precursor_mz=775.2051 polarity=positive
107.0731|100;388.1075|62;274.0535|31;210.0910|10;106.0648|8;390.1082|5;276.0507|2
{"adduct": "[2M+H]+", "formula": "C17H17N5O4S", "fragments": "388.1075 C17H18N5O4S+; 274.0535 C14H12NO3S+; 107.0731 C7H9N+; 106.0648 C7H8N+", "groups": "amide, aniline nitrogen, sulfonamide, benzene ring", "smiles": "c1cc(C)ccc1NS(=O)(=O)c1ccc(C(=O)NCc2n[nH]c(=O)[nH]2)cc1", "instrument": "Bruker timsTOF Pro 2", "collision_energy": "40 eV", "ccs": "257.0"}
